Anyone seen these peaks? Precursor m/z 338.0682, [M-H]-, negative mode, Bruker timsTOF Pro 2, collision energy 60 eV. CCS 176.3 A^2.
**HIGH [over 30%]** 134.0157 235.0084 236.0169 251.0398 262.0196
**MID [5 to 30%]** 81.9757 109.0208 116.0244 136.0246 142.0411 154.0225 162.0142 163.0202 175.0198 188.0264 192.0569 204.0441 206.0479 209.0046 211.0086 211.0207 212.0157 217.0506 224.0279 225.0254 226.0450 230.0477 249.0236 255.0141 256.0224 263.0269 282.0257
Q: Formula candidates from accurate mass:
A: C11H10F5N5O2 (0.0 ppm), C9H21ClF2N3O2PS (+1.8 ppm), C10H15ClFN5O5 (+2.7 ppm), C14H12F3N5S (-3.2 ppm), C12H18ClNO8 (+10.0 ppm); 86 CHNOPSFCl formulas within 10 ppm
Q: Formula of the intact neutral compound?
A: C14H12F3N5S
Q: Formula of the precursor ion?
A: C14H11F3N5S-
Q: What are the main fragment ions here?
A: 251.0398 C13H7N4S-; 235.0084 C12H3N4S-; 134.0157 C6HFN3-
Q: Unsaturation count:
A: 10
Q: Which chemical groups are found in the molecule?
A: thiophene; pyrimidine; trifluoromethyl
Q: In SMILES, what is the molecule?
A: c12cc(CC)sc1ncnc2NCc1ncc(C(F)(F)F)cn1
